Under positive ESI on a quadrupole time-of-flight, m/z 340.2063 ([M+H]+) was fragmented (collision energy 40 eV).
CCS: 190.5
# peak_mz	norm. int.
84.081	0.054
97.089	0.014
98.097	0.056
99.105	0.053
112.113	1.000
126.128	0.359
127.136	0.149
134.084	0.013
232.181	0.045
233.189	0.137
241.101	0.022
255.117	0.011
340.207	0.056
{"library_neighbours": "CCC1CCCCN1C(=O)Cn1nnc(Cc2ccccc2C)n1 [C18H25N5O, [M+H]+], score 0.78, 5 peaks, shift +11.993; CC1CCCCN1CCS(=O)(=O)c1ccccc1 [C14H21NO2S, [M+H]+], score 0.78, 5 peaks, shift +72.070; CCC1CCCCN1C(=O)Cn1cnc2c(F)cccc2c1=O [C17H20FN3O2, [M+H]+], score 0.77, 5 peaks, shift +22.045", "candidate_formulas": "C10H29N9S2 (+0.9 ppm), C17H29N3O2S (+2.9 ppm), C16H31ClFNO3 (+4.1 ppm), C22H29NS (-9.0 ppm), C14H31Cl2N5 (+9.9 ppm); 27 CHNOPSFCl formulas within 10 ppm", "formula": "C17H29N3O2S", "fragments": "127.136 C8H17N+, 126.128 C8H16N+, 112.113 C7H14N+", "smiles": "CCCS(=O)(=O)Nc1ccc(NC2CCN(CC)CC2C)cc1"}
